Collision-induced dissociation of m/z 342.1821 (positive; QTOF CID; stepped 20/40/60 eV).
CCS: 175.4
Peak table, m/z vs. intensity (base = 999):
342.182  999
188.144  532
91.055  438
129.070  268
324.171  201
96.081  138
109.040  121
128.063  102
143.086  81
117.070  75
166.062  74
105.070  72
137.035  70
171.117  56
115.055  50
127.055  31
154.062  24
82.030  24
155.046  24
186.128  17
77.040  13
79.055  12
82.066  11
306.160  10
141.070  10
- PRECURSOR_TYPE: [M+H]+
- What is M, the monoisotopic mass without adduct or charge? 341.1739
- Give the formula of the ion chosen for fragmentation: C19H24N3O3+
- Fragment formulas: 188.144 C13H18N+; 129.070 C10H9+; 91.055 C7H7+
- Determine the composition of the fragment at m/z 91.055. C7H7+
- Single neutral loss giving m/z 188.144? C6H6N2O3
- List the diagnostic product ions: 91.055 = benzyl/tropylium
- Write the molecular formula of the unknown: C19H23N3O3
- Ring/double-bond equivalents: 10
- Functional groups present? amide; alcohol; methoxy; benzene ring; piperidine; pyrimidine
- Structural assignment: COc1cc(C(=O)N2CCCC(CO)(Cc3ccccc3)C2)ncn1
- Compound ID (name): [3-benzyl-1-(6-methoxypyrimidine-4-carbonyl)piperidin-3-yl]methanol
